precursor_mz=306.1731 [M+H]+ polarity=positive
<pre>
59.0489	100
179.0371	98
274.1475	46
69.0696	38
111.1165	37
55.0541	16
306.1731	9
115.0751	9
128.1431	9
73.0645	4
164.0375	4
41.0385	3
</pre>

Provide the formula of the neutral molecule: C14H27NO4S. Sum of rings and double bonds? 2. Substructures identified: ester, methoxy, sulfonamide. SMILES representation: COC(=O)C(C)(C)CS(=O)(=O)N1CC(C)CCCC1C. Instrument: Orbitrap ID-X. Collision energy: stepped or merged NCE 15/20/30/60.
